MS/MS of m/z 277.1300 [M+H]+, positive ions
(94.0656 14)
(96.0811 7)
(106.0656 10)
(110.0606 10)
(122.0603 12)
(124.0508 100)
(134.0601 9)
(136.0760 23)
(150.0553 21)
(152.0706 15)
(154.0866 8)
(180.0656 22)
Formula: C13H16N4O3
Rdbe: 8
Smiles: Cn1nccc1NC(=O)c1coc(C2CCOCC2)n1
Instrument: Bruker timsTOF Pro 2
Collision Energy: 40 eV
Ccs: 171.0
